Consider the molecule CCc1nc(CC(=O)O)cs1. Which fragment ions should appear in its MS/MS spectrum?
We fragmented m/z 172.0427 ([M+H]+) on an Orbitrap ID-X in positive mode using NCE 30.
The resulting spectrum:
    70.9948: 152
    126.0369: 999 "C6H8NS+"
    144.0476: 126 "C6H10NOS+"
    172.0427: 24 "C7H10NO2S+"
